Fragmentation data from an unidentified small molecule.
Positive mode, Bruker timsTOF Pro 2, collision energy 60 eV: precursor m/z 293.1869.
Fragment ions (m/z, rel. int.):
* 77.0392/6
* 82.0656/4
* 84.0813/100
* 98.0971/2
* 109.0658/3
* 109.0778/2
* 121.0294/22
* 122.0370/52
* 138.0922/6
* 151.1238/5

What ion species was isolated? [M+H]+. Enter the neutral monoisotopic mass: 292.1787. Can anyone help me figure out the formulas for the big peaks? 122.0370 C7H6O2+, 121.0294 C7H5O2+, 84.0813 C5H10N+. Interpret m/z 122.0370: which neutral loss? C9H19N2O. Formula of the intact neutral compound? C16H24N2O3. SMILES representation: CNC1CCCN(C(=O)CCOc2ccccc2OC)C1. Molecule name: 3-(2-methoxyphenoxy)-1-[3-(methylamino)piperidin-1-yl]propan-1-one.
